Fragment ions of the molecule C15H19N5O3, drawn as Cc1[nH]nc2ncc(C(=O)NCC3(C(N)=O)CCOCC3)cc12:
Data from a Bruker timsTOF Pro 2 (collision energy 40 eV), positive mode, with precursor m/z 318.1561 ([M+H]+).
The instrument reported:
strong (>30%): 160.0511 189.0777
medium (5-30%): 132.0561 133.0649 161.0600 162.0673
weak (<5%): 97.0653
Ion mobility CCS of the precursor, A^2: 180.4
